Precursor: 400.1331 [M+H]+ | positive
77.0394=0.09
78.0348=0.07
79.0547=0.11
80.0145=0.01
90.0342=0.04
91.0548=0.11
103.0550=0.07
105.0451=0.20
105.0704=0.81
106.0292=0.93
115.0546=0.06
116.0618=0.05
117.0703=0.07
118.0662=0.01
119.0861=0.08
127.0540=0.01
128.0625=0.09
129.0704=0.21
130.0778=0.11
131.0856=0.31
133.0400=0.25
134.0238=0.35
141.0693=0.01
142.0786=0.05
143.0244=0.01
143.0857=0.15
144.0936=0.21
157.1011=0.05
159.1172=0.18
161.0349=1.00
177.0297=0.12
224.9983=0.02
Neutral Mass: 399.1253
Formula: C20H21N3O4S
Rdbe: 12
Smiles: Cc1ccc(C2CCCCN2S(=O)(=O)c2ccc3[nH]c(=O)[nH]c(=O)c3c2)cc1
Instrument: Bruker timsTOF Pro 2
Collision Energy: 60 eV
Ccs: 184.8
